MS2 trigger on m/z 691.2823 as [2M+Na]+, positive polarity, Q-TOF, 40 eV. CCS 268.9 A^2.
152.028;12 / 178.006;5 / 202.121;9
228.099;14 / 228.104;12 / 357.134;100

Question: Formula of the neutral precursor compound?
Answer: C16H22N4O2S
Question: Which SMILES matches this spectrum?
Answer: CCc1nnc(NC(=O)NC(c2ccccc2)C(C)(C)CO)s1
